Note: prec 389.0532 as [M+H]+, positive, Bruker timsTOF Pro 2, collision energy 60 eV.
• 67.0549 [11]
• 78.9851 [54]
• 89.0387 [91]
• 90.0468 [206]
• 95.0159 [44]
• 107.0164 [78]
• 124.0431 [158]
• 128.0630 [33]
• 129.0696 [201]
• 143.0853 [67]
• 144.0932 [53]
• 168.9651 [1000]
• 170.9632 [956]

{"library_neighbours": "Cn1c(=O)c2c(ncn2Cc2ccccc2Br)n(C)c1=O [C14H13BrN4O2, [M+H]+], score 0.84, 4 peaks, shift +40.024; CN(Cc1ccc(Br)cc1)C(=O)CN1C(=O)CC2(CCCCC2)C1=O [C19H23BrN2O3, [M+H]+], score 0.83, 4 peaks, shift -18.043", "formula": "C15H21BrN2O3S", "groups": "sulfone; urea; benzene ring; aryl bromide", "smiles": "CS(=O)(=O)CCNC(=O)NC(c1ccc(Br)cc1)C1CCC1", "name": "1-[(4-bromophenyl)(cyclobutyl)methyl]-3-(2-methanesulfonylethyl)urea"}
